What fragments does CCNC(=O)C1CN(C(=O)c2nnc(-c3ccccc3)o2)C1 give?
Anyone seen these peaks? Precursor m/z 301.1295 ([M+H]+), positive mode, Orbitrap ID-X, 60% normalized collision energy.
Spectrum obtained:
#mass|Abundance|Annotation
44.013|100|CH2NO+
54.034|20|C3H4N+
55.018|21|C3H3O+
56.013|14|C2H2NO+
58.065|77|C3H8N+
72.044|28|C3H6NO+
95.049|26|C6H7O+
105.034|12|
